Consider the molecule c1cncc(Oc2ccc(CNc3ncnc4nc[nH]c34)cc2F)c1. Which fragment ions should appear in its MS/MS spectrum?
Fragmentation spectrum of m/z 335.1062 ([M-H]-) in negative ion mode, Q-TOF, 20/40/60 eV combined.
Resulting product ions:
106.029 84
117.021 32 C5HN4-
132.032 346 C5H2N5-
133.040 743
241.053 22 C12H6FN4O-
335.107 999 C17H12FN6O-
CCS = 180.3
